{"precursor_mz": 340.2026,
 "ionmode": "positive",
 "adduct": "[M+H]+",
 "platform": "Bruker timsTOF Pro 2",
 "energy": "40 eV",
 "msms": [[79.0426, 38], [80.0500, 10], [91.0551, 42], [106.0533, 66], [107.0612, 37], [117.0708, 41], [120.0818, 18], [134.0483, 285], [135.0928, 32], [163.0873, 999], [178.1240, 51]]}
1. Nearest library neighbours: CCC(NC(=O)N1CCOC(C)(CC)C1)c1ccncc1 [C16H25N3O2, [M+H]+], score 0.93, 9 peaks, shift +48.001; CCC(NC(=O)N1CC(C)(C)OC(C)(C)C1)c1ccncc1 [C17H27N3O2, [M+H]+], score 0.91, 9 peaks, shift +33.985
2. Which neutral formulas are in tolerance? C20H25N3O2 (+1.9 ppm), C13H30FN5S2 (+7.8 ppm), C16H21N9 (+9.8 ppm); 29 CHNOPSFCl formulas within 10 ppm
3. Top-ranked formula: C20H25N3O2
4. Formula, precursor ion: C20H26N3O2+
5. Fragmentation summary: 178.1240 C11H16NO+; 163.0873 C9H11N2O+; 134.0483 C7H6N2O+; 117.0708 C9H9+; 107.0612 C6H7N2+; 106.0533 C6H6N2+; 91.0551 C7H7+; 79.0426 C5H5N+
6. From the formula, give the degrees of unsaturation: 10
7. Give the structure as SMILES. CCC(NC(=O)N1CCOC(Cc2ccccc2)C1)c1ccncc1
